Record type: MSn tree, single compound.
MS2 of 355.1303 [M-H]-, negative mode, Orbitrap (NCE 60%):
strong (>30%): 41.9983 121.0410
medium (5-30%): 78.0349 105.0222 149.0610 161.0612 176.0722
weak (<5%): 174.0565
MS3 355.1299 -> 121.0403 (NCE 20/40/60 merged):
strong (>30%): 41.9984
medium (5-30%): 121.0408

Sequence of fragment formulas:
C19H19N2O5- -(C13H14O4)-> C6H5N2O-
What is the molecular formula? C19H20N2O5
Propose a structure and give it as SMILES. CCOc1cc2c(cc1CNC(=O)c1cccc(C(=O)O)n1)OC(C)C2
